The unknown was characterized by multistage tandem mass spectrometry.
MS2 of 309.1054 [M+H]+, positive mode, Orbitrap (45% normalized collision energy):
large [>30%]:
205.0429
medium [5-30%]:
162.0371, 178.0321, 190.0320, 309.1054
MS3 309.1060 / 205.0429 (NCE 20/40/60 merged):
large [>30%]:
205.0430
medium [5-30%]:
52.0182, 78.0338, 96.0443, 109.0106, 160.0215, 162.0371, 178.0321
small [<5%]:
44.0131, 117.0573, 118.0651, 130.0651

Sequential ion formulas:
C18H17N2OS+, minus C8H8 gives C10H9N2OS+
Chemical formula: C18H16N2OS
Give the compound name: N-(1-PHENYLETHYL)-6-(THIOPHEN-2-YL)PYRIDINE-3-CARBOXAMIDE
Predicted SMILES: CC(NC(=O)c1ccc(-c2cccs2)nc1)c1ccccc1
